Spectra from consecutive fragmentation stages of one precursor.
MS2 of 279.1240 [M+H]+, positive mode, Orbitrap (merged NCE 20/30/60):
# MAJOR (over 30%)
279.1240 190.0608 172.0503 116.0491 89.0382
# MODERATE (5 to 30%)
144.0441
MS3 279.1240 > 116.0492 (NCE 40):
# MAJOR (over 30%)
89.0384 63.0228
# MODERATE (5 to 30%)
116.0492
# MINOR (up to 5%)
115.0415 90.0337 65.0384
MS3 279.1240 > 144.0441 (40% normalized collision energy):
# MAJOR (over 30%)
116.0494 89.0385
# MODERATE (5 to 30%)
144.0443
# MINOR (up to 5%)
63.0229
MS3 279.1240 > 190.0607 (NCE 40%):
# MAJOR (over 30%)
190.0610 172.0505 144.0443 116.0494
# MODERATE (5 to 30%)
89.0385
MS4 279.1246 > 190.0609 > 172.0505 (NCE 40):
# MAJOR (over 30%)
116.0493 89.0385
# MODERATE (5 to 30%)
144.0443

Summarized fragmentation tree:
C16H15N4O+ -(C8H9N3O)-> C8H6N+
Q: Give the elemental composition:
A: C16H14N4O
Q: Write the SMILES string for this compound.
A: O=C(NCc1ccccc1)c1cc(-c2ccncc2)n[nH]1
